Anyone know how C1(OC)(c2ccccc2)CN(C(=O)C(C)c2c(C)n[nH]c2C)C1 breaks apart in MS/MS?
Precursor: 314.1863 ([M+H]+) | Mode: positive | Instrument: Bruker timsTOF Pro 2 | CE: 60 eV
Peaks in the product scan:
{"data": [[67.043, 4], [68.050, 7], [80.050, 4], [82.066, 15], [83.073, 15], [95.062, 3], [97.077, 3], [108.069, 3], [109.076, 3], [117.058, 3], [123.092, 100], [130.065, 2]]}
CCS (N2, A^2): 185.3
